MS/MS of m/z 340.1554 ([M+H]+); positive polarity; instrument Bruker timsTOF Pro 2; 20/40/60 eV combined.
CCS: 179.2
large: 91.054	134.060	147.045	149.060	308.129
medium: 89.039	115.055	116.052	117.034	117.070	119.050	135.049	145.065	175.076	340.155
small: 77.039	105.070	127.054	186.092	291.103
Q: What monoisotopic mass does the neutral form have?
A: 339.1471
Q: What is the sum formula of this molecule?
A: C20H21NO4
Q: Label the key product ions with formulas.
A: 149.060 C9H9O2+; 147.045 C9H7O2+; 91.054 C7H7+
Q: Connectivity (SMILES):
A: COCc1ccccc1C(=O)NCC1(c2ccc3c(c2)OCO3)CC1
